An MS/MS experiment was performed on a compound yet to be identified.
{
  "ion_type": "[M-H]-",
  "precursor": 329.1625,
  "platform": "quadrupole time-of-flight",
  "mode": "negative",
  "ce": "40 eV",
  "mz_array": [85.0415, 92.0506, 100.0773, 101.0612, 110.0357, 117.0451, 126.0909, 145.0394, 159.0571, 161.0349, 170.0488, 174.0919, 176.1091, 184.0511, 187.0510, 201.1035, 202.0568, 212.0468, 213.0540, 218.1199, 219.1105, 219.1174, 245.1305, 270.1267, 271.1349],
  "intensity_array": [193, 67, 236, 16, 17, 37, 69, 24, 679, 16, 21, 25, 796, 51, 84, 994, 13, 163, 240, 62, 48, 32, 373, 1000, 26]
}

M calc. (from [M-H]-): 329.1625 + 1.0073 = 330.1698 Da
The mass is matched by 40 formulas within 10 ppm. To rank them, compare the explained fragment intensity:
C17H22N4O3 +1.8 ppm, 99%
C13H18N10O +9.9 ppm, 99%
C10H19FN10O2 +6.4 ppm, 97%
No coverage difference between C17H22N4O3 and C13H18N10O was observed; formula = C17H22N4O3 (+1.8 ppm, RDBE 9).
Given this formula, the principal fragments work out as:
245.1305 C14H17N2O2-, loss of C3H4N2O
212.0468 C11H6N3O2-, loss of C6H15NO
201.1035 C12H13N2O-, loss of C5H8N2O2
187.0510 C10H7N2O2-, loss of C7H14N2O
176.1091 C11H14NO-, loss of C6H7N3O2
159.0571 C9H7N2O-, loss of C8H14N2O2
100.0773 C5H10NO-, loss of C12H11N3O2
92.0506 C6H6N-, loss of C11H15N3O3
85.0415 C3H5N2O-, loss of C14H16N2O2
Interpreted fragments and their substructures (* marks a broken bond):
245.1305 *C(C)NC(=O)c1ccccc1NC(=O)C(C)(C)C
187.0510 *C(=O)Nc1ccccc1C(=O)NC(*)C
176.1091 *c1ccccc1NC(=O)C(C)(C)C
159.0571 *Nc1ccccc1C(=O)NC(*)C
Match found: C17H22N4O3 / Cc1noc(C(C)NC(=O)c2ccccc2NC(=O)C(C)(C)C)n1
